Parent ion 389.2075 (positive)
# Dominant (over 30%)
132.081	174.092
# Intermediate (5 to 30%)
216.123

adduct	[M+H]+
formula	C21H28N2O5
precursor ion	C21H29N2O5+
fragments	216.123 C10H18NO4+, 174.092 C11H12NO+, 132.081 C9H10N+
smiles	COC(C(=O)O)C1CCN(C(=O)CC2c3ccccc3CCN2C(C)=O)CC1
name	2-{1-[2-(2-acetyl-1,2,3,4-tetrahydroisoquinolin-1-yl)acetyl]piperidin-4-yl}-2-methoxyacetic acid
instrument	Bruker timsTOF Pro 2
collision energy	40 eV
ccs	192.2
